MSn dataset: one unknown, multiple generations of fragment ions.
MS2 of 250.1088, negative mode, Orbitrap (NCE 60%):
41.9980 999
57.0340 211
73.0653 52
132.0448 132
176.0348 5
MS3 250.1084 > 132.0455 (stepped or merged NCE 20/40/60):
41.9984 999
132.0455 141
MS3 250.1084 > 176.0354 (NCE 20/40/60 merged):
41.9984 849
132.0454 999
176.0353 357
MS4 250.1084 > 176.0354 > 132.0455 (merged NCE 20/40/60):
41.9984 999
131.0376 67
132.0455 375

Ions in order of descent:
C13H16NO4- -(C5H10O3)-> C8H6NO-
C13H16NO4- -(C4H10O)-> C9H6NO3- -(CO2)-> C8H6NO-
{"adduct": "[M-H]-", "formula": "C13H17NO4", "smiles": "Cc1cccc(NC(=O)OC(C)(C)C)c1C(=O)O", "name": "Boc-2-amino-6-methylbenzoic acid"}
